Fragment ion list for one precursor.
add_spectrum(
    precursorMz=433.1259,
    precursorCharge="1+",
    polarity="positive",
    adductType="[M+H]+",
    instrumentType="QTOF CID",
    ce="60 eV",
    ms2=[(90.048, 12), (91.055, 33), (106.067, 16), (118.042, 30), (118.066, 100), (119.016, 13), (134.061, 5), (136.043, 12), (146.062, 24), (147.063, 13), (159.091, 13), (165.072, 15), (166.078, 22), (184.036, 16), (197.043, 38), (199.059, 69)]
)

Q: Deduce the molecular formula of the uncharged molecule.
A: C21H24N2O4S2
Q: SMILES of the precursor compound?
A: O=C(CCNC(=O)C(Sc1ccccc1)c1ccccc1)NC1CCS(=O)(=O)C1
